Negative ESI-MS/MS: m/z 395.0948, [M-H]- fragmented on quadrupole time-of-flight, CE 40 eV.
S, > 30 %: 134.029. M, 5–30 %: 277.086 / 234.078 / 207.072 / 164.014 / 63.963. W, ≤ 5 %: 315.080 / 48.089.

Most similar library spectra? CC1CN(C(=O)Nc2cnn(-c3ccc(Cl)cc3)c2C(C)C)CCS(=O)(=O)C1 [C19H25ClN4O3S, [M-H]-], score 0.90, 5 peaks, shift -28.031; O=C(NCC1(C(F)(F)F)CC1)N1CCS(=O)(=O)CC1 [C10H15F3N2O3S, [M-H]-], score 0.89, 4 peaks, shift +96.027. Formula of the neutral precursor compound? C17H21ClN4O3S. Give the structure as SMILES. O=C(Nc1cnn(-c2ccccc2Cl)c1C(C)C)N1CCS(=O)(=O)CC1.
